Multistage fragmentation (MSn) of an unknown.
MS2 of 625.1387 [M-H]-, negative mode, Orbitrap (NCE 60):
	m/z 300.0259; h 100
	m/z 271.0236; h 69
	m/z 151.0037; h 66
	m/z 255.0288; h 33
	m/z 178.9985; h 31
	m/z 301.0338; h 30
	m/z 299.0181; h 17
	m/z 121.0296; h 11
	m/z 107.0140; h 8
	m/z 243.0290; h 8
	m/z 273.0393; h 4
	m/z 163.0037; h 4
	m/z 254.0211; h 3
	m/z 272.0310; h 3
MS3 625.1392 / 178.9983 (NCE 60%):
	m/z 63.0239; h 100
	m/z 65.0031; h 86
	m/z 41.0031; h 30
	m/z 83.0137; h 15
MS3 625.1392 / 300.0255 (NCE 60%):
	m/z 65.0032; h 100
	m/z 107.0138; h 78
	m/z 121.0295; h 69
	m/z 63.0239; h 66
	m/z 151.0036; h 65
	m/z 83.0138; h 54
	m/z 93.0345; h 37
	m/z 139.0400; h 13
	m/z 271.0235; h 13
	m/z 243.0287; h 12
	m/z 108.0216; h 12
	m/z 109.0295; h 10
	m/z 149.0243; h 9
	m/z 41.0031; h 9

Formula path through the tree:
C27H29O17-, minus C12H21O10 gives C15H8O7-
Which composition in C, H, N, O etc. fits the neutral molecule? C27H30O17. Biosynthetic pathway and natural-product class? Shikimates and Phenylpropanoids; Flavonoids; Flavonols. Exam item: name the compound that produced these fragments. Quercetin 3,4'-diglucoside. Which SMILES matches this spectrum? O=c1c(OC2OC(CO)C(O)C(O)C2O)c(-c2ccc(OC3OC(CO)C(O)C(O)C3O)c(O)c2)oc2cc(O)cc(O)c12. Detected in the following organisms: Crocus antalyensis, Allium cepa and 3 more.
